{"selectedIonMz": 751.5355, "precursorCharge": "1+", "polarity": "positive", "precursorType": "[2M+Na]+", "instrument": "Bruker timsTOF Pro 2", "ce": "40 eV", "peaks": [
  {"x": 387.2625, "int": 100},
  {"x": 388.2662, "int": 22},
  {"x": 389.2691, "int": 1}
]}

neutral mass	364.2726
formula	C21H36N2O3
fragments	387.2625 C21H36N2NaO3+
